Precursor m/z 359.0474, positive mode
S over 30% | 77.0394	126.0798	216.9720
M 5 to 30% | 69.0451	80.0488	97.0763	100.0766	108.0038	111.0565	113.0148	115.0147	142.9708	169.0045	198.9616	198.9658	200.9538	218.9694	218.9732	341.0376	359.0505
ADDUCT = [M+H]+
NEUTRAL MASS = 358.0390
CANDIDATE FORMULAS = C13H21ClFO2PS2 (+2.3 ppm), C14H15ClN2O5S (+3.1 ppm), C20H7FN2O4 (+3.2 ppm), C11H17Cl2FN4O2S (-9.0 ppm); 162 CHNOPSFCl formulas within 10 ppm
FORMULA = C14H15ClN2O5S
FRAGMENTS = 216.9720 C8H6ClO3S+, 126.0798 C6H10N2O+, 77.0394 C6H5+
DIAGNOSTIC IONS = 77.0394 = phenyl
SMILES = CCc1onc(C)c1NS(=O)(=O)c1cc(Cl)c(C)c(C(=O)O)c1
INSTRUMENT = Bruker timsTOF Pro 2
COLLISION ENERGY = 20/40/60 eV combined
CCS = 178.4
